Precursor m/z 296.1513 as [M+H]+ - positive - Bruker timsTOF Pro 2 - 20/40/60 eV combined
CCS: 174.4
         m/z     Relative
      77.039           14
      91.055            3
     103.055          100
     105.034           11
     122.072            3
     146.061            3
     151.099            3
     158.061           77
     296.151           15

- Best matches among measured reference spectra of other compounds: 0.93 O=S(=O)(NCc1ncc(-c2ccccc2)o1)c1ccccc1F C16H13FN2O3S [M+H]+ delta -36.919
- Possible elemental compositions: C16H17N5O (+2.4 ppm), C15H21NO5 (+6.9 ppm), C14H27Cl2NO (-10.0 ppm); 21 CHNOPSFCl formulas within 10 ppm
- Elemental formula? C16H17N5O
- Major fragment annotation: 158.061 C10H8NO+, 151.099 C7H11N4+, 146.061 C9H8NO+, 77.039 C6H5+
- Diagnostic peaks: 77.039 = phenyl
- RDBE: 11
- Structure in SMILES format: C1Cc2ncnn2CC1NCc1ncc(-c2ccccc2)o1
